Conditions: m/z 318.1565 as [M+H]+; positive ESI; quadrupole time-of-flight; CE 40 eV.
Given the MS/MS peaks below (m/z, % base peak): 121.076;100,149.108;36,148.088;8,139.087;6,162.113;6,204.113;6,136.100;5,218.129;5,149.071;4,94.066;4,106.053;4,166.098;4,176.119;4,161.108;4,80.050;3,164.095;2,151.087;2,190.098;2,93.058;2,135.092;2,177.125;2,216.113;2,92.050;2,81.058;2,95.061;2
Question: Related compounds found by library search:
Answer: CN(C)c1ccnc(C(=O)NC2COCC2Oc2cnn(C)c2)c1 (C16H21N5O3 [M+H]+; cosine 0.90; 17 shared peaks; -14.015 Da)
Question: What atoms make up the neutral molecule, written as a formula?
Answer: C15H19N5O3
Question: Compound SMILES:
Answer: c1(OC2COCC2NC(=O)c2cc(N(C)C)ccn2)cn[nH]c1
